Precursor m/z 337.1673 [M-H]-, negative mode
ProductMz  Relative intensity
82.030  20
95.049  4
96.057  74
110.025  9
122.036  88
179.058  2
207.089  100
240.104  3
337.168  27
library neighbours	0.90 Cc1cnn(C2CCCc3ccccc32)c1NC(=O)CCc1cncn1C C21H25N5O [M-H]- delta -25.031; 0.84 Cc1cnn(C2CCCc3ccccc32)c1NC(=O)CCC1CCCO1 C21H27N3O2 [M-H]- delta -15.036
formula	C19H22N4O2
groups	amide, lactam, benzene ring, pyrazole
smiles	Cc1cnn(C2CCCc3ccccc32)c1NC(=O)C1CCC(=O)N1
instrument	Bruker timsTOF Pro 2
collision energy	40 eV
ccs	183.9
